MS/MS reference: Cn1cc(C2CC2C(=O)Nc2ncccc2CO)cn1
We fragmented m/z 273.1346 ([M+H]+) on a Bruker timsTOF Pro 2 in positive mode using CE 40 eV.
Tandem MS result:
strong (>30%): 80.050 [C5H6N+] 107.061 [C6H7N2+]
medium (5-30%): 94.066 [C6H8N+] 121.077 [C7H9N2+] 149.071 [C8H9N2O+] 167.082 [C8H11N2O2+]
weak (<5%): 78.035 [C5H4N+] 105.046 [C6H5N2+]
